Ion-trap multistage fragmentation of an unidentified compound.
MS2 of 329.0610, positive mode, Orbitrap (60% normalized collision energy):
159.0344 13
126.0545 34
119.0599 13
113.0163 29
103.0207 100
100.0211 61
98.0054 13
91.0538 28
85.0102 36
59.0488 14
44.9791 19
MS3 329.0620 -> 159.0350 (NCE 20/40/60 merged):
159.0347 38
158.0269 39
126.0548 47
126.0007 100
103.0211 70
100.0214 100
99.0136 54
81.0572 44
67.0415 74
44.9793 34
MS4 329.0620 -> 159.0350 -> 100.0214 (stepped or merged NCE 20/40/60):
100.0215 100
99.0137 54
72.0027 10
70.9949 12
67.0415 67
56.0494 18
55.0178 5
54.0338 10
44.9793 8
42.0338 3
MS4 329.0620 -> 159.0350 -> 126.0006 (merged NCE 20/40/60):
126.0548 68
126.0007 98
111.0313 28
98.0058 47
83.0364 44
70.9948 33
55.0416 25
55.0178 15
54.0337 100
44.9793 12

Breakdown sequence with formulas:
C13H17N2O4S2+ -(C7H8NO2S)-> C6H9NO2S+ -(C2H3O2)-> C4H6NS+
C13H17N2O4S2+ -(C7H8NO2S)-> C6H9NO2S+ -(CH5O)-> C5H4NOS+
{"adduct": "[M+H]+", "formula": "C13H16N2O4S2", "smiles": "COC(=O)C1CC(=NNS(=O)(=O)c2ccc(C)cc2)CS1"}
